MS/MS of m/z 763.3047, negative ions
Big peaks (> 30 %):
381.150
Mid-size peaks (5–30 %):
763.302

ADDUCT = [2M-H]-
NEUTRAL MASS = 382.1562
FORMULA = C18H26N2O5S
INSTRUMENT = Bruker timsTOF Pro 2
COLLISION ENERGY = 20 eV
CCS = 272.1
